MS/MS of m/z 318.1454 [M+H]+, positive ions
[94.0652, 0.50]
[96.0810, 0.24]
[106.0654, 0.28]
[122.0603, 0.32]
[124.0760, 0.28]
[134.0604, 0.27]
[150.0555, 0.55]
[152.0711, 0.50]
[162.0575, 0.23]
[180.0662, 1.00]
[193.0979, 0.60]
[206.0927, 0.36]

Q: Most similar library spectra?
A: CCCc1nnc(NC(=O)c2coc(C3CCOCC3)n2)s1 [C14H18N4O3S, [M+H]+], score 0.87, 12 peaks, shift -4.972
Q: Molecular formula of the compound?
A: C16H19N3O4
Q: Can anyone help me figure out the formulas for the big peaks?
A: 206.0927 C10H12N3O2+; 193.0979 C10H13N2O2+; 180.0662 C9H10NO3+; 152.0711 C8H10NO2+; 150.0555 C8H8NO2+; 124.0760 C7H10NO+; 122.0603 C7H8NO+; 94.0652 C6H8N+
Q: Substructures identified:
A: amide, methoxy, pyridine
Q: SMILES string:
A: COc1cccnc1N(C)C(=O)c1coc(C2CCOCC2)n1
Q: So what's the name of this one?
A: N-(3-methoxypyridin-2-yl)-N-methyl-2-(oxan-4-yl)-1,3-oxazole-4-carboxamide
Q: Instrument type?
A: Bruker timsTOF Pro 2
Q: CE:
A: 40 eV
Q: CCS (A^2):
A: 176.0
